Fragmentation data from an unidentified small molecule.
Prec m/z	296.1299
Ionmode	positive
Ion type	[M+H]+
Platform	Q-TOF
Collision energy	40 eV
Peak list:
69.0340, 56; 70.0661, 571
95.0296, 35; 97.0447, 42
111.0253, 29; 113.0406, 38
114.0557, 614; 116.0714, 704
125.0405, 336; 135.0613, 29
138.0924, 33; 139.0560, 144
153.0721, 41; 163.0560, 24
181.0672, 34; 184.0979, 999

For [M+H]+ the neutral molecule weighs 296.1299 - 1.0073 = 295.1226.
Mass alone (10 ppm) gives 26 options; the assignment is C15H18FNO4, error +2.2 ppm, RDBE 7.
Sub-formulas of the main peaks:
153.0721 C9H10FO+, loss of C6H9NO3
139.0560 C8H8FO+, loss of C7H11NO3
125.0405 C7H6FO+, loss of C8H13NO3
116.0714 C5H10NO2+, loss of C10H9FO2
114.0557 C5H8NO2+, loss of C10H11FO2
113.0406 C6H6FO+, loss of C9H13NO3
97.0447 C6H6F+, loss of C9H13NO4
70.0661 C4H8N+, loss of C11H11FO4; pyrrolinium (proline/pyrrolidine immonium)
69.0340 C4H5O+, loss of C11H14FNO3
Bond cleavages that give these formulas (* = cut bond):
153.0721 *CCCOc1ccccc1F
139.0560 *CCOc1ccccc1F
125.0405 *COc1ccccc1F
116.0714 *N1CCCC1C(=O)O
What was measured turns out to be O(CCCC(=O)N1CCCC1C(=O)O)c1ccccc1F, i.e. C15H18FNO4.
